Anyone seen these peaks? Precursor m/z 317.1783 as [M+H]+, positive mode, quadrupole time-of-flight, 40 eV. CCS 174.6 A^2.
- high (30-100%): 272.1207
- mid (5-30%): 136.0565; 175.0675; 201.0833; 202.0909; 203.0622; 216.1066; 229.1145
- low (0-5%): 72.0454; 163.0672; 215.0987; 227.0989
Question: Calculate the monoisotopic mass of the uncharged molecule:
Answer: 316.1699
Question: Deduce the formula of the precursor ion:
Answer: C17H22FN4O+
Question: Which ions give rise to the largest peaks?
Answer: 272.1207 C15H15FN3O+; 229.1145 C14H14FN2+; 216.1066 C13H13FN2+; 215.0987 C13H12FN2+; 202.0909 C12H11FN2+; 201.0833 C12H10FN2+; 175.0675 C10H8FN2+; 72.0454 C3H6NO+
Question: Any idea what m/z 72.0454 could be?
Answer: C3H6NO+
Question: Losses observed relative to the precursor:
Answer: C2H7N (dimethylamine or ethylamine) to 272.1207
Question: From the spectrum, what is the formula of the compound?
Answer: C17H21FN4O
Question: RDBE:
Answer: 9
Question: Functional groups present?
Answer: urea, benzene ring, piperidine, imidazole, aryl fluoride
Question: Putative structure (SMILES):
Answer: CN(C)C(=O)N1CCCCC1c1nc(-c2cccc(F)c2)c[nH]1
Question: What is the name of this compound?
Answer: 2-[4-(3-fluorophenyl)-1H-imidazol-2-yl]-N,N-dimethylpiperidine-1-carboxamide
